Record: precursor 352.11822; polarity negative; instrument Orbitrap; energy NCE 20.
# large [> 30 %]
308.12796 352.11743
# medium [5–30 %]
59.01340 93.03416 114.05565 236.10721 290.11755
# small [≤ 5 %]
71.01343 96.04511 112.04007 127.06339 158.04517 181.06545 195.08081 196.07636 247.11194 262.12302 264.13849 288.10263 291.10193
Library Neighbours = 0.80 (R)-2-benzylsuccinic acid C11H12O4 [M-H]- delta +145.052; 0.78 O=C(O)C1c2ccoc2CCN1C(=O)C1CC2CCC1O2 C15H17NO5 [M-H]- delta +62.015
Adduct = [M-H]-
Formula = C20H19NO5
Rdbe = 12
Groups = carboxylic acid; primary amine; benzene ring
Smiles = NC(CC1c2ccccc2Oc2ccccc21)(C(=O)O)C1CC1C(=O)O
